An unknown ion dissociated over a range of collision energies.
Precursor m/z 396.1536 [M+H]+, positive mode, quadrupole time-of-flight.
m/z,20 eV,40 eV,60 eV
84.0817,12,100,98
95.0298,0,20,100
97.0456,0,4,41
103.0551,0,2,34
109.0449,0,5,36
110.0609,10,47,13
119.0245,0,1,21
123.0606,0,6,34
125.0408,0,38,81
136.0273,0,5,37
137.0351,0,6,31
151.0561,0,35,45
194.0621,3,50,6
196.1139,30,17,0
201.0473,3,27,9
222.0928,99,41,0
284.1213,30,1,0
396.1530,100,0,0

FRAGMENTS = 222.0928 C12H13FNO2+; 201.0473 C8H7F2N2O2+; 137.0351 C6H5N2O2+; 136.0273 C6H4N2O2+; 123.0606 C8H8F+; 119.0245 C6H3N2O+; 109.0449 C7H6F+; 84.0817 C5H10N+
FORMULA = C19H20F3N3O3
SMILES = O=C(Nc1cccnc1OCC(F)F)N1CCC(Oc2ccc(F)cc2)CC1
